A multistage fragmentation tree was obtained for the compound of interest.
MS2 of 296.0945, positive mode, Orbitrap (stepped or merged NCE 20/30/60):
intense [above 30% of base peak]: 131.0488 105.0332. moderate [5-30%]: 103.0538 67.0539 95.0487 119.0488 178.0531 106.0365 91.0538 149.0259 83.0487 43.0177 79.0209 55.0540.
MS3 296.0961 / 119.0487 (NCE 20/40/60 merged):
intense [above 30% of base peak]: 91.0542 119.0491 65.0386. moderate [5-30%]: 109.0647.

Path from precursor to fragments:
C14H18NO4S+, minus C6H11NO3S gives C8H7O+
adduct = [M+H-H2O]+
formula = C14H19NO5S
smiles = O=C(O)c1ccc(CCNS(=O)(=O)CC2CCCO2)cc1
